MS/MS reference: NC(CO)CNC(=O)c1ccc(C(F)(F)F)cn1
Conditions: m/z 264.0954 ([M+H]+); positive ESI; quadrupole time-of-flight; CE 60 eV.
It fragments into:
x=75.0049 y=0.09, x=119.0109 y=0.03, x=126.0155 y=0.49, x=146.0219 y=1.00, x=164.0324 y=0.05, x=173.0326 y=0.05
